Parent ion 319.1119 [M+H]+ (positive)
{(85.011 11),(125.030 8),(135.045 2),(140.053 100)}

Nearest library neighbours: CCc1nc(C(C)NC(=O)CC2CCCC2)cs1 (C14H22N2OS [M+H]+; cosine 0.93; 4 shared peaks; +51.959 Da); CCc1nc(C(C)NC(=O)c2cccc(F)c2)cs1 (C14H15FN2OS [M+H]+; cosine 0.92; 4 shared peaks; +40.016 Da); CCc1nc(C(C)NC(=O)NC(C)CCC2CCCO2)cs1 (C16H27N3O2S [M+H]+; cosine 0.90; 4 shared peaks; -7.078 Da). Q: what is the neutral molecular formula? C16H18N2O3S. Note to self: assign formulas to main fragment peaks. 140.053 C7H10NS+, 125.030 C6H7NS+. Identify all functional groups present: carboxylic acid; amide; benzene ring; thiazole. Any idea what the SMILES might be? CCc1nc(C(C)NC(=O)Cc2ccc(C(=O)O)cc2)cs1. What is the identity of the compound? 4-({[1-(2-ethyl-1,3-thiazol-4-yl)ethyl]carbamoyl}methyl)benzoic acid. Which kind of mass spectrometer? Bruker timsTOF Pro 2. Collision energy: 40 eV. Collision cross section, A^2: 177.0.
